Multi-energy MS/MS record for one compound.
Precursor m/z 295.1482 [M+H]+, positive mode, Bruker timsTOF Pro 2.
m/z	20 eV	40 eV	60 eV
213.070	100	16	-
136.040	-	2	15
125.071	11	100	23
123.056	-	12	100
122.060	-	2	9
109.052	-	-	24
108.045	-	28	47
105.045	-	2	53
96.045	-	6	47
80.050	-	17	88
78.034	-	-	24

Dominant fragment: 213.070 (C9H13N2O2S+) at low energy, 123.056 (C6H7N2O+) at high energy.
Q: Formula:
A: C15H22N2O2S
Q: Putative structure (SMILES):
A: C1CCCCC1Oc1cc(CNC(=O)CSC)ccn1
